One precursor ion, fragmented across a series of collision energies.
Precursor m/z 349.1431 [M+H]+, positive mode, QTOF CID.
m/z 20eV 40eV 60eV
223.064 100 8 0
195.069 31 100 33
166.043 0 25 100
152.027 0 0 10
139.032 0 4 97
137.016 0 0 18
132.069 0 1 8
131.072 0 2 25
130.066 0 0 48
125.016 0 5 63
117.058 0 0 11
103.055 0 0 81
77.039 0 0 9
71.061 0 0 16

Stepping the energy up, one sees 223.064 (C11H12ClN2O+) lose its lead to 166.043 (C9H9ClN+).
Formula:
C17H21ClN4O2
Suggested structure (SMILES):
n1c(CCCC)noc1CN1CCNC(=O)C1c1ccccc1Cl
